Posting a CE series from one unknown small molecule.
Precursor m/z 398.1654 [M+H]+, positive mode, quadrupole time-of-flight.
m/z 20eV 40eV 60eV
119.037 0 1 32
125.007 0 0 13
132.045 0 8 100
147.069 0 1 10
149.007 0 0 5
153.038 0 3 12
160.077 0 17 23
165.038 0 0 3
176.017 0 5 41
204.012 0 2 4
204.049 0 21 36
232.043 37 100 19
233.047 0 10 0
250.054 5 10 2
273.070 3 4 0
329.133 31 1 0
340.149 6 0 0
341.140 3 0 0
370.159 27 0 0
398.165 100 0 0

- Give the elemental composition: C20H23N5O2S
- Report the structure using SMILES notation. CCOc1ccc(-c2nc(C(=O)N3CCCC(Cn4ccnn4)C3)cs2)cc1
